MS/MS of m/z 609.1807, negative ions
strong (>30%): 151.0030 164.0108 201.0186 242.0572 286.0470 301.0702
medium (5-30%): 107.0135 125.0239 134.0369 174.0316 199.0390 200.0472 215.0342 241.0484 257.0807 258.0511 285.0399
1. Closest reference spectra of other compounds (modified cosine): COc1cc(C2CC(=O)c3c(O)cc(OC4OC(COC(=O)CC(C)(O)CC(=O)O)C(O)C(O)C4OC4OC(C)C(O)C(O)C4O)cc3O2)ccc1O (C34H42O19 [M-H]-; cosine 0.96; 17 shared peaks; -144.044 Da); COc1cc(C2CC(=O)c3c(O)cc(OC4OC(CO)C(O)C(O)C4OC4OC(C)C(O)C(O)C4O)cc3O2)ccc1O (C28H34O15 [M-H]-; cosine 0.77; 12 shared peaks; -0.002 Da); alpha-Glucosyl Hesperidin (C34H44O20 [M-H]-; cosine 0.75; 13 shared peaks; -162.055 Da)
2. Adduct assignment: [M-H]-
3. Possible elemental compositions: C26H24F6N8O3 (+0.7 ppm), C27H41Cl2O9P (+2.4 ppm), C30H32Cl2N6O4 (+2.9 ppm), C28H34O15 (-2.9 ppm), C27H32F2N4O8S (-4.8 ppm); 448 CHNOPSFCl formulas within 5 ppm
4. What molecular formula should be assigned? C28H34O15
5. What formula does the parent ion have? C28H33O15-
6. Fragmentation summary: 301.0702 C16H13O6-; 286.0470 C15H10O6-; 242.0572 C14H10O4-; 164.0108 C8H4O4-; 151.0030 C7H3O4-
7. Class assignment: Phenylpropanoids and polyketides > Flavonoids > Flavonoid glycosides
8. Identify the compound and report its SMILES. COc1ccc(C2CC(=O)c3c(O)cc(OC4OC(CO)C(O)C(O)C4OC4OC(C)C(O)C(O)C4O)cc3O2)cc1O
9. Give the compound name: Neohesperidin
10. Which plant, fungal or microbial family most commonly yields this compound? Rutaceae
11. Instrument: Orbitrap ID-X
12. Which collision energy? NCE 60%
